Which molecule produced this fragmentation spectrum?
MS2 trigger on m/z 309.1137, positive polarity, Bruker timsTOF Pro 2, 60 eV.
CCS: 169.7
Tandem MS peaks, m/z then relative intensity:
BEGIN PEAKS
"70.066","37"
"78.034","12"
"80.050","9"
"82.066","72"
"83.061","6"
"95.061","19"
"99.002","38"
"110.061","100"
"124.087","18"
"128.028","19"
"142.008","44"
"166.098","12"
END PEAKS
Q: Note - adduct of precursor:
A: [M+H]+
Q: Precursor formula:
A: C12H17N6O2S+
Q: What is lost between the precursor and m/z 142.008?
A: C8H13N3O
Q: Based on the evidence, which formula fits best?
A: C12H16N6O2S
Q: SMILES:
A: c1(NC(=O)CN2CCCC2c2noc(C)n2)nnc(C)s1
